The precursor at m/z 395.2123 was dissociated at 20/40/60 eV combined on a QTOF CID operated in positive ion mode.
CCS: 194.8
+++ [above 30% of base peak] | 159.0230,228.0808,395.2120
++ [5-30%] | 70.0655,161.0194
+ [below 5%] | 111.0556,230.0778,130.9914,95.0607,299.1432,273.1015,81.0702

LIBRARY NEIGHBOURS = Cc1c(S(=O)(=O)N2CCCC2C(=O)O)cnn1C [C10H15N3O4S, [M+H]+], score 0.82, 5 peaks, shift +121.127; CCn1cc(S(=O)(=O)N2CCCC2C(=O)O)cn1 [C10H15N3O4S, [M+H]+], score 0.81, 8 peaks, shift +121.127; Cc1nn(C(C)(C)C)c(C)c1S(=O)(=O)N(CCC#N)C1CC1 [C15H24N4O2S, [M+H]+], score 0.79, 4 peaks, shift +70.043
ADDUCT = [M+H]+
FORMULA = C19H30N4O3S
FRAGMENTS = 130.9914 C3H3N2O2S+; 111.0556 C5H7N2O+; 70.0655 C4H8N+
SMILES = CCn1cc(S(=O)(=O)N2CCCC2C(=O)N2CCCC2C2CCCC2)cn1
